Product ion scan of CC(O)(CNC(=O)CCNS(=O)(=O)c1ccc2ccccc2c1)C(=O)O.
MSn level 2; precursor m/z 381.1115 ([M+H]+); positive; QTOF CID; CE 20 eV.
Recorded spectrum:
dominant (> 30 %): 220.043, 335.107, 381.113 | intermediate (5–30 %): 74.060, 120.066, 144.066, 191.017, 262.054, 317.095, 337.106, 363.102 | minor (≤ 5 %): 127.088, 175.022, 222.042
CCS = 182.6
